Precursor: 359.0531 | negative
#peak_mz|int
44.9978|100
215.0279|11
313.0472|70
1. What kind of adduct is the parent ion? [M+HCOO]-
2. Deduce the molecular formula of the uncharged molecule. C16H14N2OS2
3. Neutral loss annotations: CH2O2 (formic acid from the adduct) to 313.0472
4. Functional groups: amide, pyridine, thiophene
5. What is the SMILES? Cc1ccc(C(=O)NCc2cncc(-c3cccs3)c2)s1
6. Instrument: Orbitrap ID-X
7. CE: NCE 20
